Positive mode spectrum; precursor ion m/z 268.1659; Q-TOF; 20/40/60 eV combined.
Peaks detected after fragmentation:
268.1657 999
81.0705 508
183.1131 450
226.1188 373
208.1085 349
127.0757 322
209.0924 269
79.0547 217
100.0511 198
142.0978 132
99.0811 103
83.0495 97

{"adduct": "[M+H]+", "neutral_mass": "267.1583", "precursor_ion": "C13H22N3O3+", "fragments": "226.1188 C10H16N3O3+, 183.1131 C9H15N2O2+, 81.0705 C6H9+", "neutral_losses": "C3H6 (propene) to 226.1188", "formula": "C13H21N3O3", "rdbe": "5", "groups": "amide", "smiles": "CC(C)NC(=O)Cc1noc(C2CCCOCC2)n1"}
